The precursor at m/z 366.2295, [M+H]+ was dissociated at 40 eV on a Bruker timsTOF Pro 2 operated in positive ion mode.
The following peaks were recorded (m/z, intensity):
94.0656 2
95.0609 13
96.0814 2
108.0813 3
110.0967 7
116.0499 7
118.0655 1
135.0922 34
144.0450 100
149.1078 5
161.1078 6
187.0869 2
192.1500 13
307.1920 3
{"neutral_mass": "365.2216", "precursor_ion": "C21H28N5O+", "fragments": "192.1500 C11H18N3+; 161.1078 C10H13N2+; 149.1078 C9H13N2+; 144.0450 C9H6NO+; 135.0922 C8H11N2+; 116.0499 C8H6N+; 110.0967 C7H12N+; 95.0609 C5H7N2+", "formula": "C21H27N5O", "rdbe": "11", "groups": "amide; tertiary amine; pyridine; piperidine; pyrazole", "smiles": "C1(CN(C)C(=O)c2cc3ccccn3c2)CCCN(C)C1c1cnn(C)c1"}
